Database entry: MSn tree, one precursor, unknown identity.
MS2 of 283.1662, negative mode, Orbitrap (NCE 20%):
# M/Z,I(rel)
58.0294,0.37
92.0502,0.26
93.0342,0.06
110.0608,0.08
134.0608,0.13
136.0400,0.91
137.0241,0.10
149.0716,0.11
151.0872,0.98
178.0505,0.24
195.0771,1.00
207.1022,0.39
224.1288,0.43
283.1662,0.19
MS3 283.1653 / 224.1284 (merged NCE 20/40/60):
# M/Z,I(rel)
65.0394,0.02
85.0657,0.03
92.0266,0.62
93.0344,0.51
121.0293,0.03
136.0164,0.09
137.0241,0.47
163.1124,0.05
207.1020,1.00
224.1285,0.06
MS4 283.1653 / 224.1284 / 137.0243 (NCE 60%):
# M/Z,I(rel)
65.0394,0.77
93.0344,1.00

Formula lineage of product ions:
C14H23N2O4-, minus C2H5NO gives C12H18NO3-, minus C5H13N gives C7H5O3-
- Which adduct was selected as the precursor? [M-H]-
- Molecular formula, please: C14H24N2O4
- Identify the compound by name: Oseltamivir acid
- Structure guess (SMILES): CCC(CC)OC1C=C(C(=O)O)CC(N)C1NC(C)=O
